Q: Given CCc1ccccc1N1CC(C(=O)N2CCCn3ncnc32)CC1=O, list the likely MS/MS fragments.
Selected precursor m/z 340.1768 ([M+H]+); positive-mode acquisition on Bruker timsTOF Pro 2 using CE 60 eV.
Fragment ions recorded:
* 77.038 ... 9%
* 97.051 ... 31%
* 105.070 ... 8%
* 106.065 ... 24%
* 117.058 ... 7%
* 118.065 ... 25%
* 119.073 ... 68%
* 125.082 ... 100%
* 130.065 ... 19%
* 132.080 ... 9%
* 134.097 ... 29%
* 137.083 ... 31%
* 159.068 ... 8%
* 160.075 ... 9%
* 179.093 ... 16%
* 191.092 ... 15%
